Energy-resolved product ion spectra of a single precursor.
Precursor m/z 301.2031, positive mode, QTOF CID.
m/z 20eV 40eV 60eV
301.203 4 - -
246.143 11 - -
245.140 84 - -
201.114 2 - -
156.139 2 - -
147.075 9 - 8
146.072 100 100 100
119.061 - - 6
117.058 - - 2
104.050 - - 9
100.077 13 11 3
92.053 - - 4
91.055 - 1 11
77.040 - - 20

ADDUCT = [M+H]+
FRAGMENTS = 245.140 C13H17N4O+, 146.072 C8H8N3+, 100.077 C5H10NO+, 91.055 C7H7+, 77.040 C6H5+
FORMULA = C17H24N4O
SMILES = CC(C)(C)OC1CC(NCc2nncn2-c2ccccc2)C1
